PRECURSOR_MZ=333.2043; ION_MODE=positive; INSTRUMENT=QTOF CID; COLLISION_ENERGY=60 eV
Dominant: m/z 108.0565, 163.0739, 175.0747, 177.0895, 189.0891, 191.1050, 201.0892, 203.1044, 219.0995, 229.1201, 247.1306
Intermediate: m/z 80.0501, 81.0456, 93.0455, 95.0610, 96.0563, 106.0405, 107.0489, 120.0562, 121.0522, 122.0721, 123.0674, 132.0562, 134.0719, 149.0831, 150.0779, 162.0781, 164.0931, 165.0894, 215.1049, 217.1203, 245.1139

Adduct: [M+H]+
Formula: C16H24N6O2
Smiles: COCCn1c(-c2ccnn2C)nnc1N1CCOC2(CCC2)C1
